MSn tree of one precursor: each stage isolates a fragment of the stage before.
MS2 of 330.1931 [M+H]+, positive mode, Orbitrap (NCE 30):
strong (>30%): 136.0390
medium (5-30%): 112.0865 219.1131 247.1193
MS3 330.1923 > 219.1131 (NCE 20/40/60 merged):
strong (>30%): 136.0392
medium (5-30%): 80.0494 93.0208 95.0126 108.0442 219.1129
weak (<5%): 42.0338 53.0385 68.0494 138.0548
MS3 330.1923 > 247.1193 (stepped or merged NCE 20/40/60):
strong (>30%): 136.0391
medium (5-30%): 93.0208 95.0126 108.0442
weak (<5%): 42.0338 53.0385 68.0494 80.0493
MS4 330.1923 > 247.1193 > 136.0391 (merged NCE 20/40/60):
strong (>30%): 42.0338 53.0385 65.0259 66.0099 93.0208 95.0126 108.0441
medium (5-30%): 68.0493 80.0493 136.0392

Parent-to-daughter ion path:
C17H24N5O2+ -(C5H9N3)-> C12H15N2O2+
1. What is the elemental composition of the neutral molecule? C17H23N5O2
2. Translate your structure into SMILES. CCCn1cnnc1C1CCCCN1C(=O)c1ccc(OC)nc1
